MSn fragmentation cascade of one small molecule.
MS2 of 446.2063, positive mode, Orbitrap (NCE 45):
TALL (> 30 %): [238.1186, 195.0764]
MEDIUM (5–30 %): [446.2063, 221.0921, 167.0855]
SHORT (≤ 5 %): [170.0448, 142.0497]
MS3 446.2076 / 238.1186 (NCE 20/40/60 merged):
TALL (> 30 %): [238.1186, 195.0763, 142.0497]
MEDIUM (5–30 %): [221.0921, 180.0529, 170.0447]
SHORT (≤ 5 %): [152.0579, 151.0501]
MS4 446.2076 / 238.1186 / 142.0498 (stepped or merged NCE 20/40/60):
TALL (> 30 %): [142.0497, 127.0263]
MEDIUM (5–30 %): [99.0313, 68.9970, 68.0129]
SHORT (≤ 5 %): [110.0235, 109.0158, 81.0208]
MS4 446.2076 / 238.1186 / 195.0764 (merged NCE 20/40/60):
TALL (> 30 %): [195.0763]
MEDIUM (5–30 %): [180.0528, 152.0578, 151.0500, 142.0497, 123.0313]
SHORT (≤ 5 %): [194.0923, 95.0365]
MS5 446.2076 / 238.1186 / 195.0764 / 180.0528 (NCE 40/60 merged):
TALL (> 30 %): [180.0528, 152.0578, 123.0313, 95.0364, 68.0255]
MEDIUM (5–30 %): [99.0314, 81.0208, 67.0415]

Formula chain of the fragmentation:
C26H28N3O4+, minus C15H12O gives C11H16N3O3+, minus C2H5N gives C9H11N2O3+, minus CH3 gives C8H8N2O3+
1. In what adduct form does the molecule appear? [M+H]+
2. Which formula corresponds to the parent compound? C26H27N3O4
3. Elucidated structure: COc1cn2c(cc1=O)C(=O)N(CCNC(=O)CC(c1ccccc1)c1ccccc1)CC2
